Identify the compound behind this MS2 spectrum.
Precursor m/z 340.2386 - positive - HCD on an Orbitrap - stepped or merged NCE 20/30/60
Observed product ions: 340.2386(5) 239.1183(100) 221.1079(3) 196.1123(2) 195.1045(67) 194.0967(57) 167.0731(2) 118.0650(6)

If [M+H]+ is correct, the neutral compound is 340.2386 - 1.0073 = 339.2313 Da.
Got 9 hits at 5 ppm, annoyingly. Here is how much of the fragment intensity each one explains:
C13H31ClFN7 -0.1 ppm, 43%
C21H29N3O +0.8 ppm, 99%
C11H27F2N9O +1.9 ppm, 67%
Assigned: C21H29N3O; ppm error +0.8; rings + double bonds 9.
With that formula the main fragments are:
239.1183 C15H15N2O+, loss of C6H15N
221.1079 C15H13N2+, loss of C6H17NO
195.1045 C14H13N+, loss of C7H17N2O
194.0967 C14H12N+, loss of C7H18N2O
118.0650 C8H8N+, loss of C13H22N2O
Identified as disopyramide (C21H29N3O); SMILES: CC(C)N(CCC(C(N)=O)(c1ccccc1)c1ccccn1)C(C)C
Similar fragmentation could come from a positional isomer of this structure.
